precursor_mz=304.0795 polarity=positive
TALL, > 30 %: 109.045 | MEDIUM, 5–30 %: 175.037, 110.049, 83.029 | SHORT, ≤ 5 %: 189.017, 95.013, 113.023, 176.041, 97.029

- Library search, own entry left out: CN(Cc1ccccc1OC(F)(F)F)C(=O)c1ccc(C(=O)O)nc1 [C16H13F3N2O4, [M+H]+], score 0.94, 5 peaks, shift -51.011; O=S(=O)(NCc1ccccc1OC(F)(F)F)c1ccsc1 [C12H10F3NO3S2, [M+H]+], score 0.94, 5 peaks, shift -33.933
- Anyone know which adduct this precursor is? [M+H]+
- Monoisotopic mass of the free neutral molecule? 303.0718
- Predicted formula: C13H12F3NO4
- PRECURSOR_FORMULA: C13H13F3NO4+
- List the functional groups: carboxylic acid; amide; benzene ring; trifluoromethyl
- Give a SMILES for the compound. O=C(O)C1(C(=O)NCc2ccccc2OC(F)(F)F)CC1
- Proposed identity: 1-({[2-(trifluoromethoxy)phenyl]methyl}carbamoyl)cyclopropane-1-carboxylic acid
- Instrument: Bruker timsTOF Pro 2
- Collision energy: 40 eV
- Collision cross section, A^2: 158.8
